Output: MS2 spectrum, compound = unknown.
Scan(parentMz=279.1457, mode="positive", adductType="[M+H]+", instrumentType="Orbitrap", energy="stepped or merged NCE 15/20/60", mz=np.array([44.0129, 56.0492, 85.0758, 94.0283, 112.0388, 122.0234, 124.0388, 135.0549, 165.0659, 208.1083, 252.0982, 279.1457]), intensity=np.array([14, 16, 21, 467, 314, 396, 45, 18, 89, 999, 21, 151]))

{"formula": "C13H18N4O3", "smiles": "CCNC(=O)N1CCN(C(=O)c2cncc(O)c2)CC1"}
